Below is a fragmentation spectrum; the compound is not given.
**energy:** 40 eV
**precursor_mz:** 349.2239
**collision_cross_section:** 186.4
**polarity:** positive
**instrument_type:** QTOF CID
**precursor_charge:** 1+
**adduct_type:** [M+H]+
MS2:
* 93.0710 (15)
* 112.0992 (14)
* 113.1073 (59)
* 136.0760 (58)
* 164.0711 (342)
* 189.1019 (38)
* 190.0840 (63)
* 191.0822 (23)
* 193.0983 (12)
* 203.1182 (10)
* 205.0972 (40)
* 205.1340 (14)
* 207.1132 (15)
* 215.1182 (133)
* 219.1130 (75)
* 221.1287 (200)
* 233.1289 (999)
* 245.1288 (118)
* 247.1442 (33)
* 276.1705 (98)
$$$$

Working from [M+H]+: M = 349.2239 - 1.0073 = 348.2166 Da.
A 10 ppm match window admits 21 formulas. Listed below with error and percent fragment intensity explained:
C11H28N10OS -0.6 ppm, 83%
C18H28N4O3 +1.4 ppm, 96%
C13H29ClN8O +3.8 ppm, 86%
C11H25FN10O2 +5.8 ppm, 77%
Fragments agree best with C18H28N4O3, which has 7 rings plus double bonds and a +1.4 ppm error.
Main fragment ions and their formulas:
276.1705 C15H22N3O2+, loss of C3H7NO
245.1288 C14H17N2O2+, loss of C4H12N2O
233.1289 C13H17N2O2+, loss of C5H12N2O
221.1287 C12H17N2O2+, loss of C6H12N2O
219.1130 C12H15N2O2+, loss of C6H14N2O
215.1182 C13H15N2O+, loss of C5H14N2O2
164.0711 C9H10NO2+, loss of C9H19N3O
136.0760 C8H10NO+, loss of C10H19N3O2
113.1073 C6H13N2+, loss of C12H16N2O3
Spectrum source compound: CCNC(=O)CN1CCCN(C(=O)c2cc(O)nc(C(C)C)c2)CC1, C18H28N4O3.
